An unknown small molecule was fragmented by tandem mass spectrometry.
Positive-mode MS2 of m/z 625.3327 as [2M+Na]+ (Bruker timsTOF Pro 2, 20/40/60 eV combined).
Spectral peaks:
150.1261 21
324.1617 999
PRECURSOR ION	C30H54N2NaO6S2+
FORMULA	C15H27NO3S
GROUPS	amide, sulfone
SMILES	CC1CCC(NC(=O)CS(=O)(=O)C2CCCC2)C(C)C1
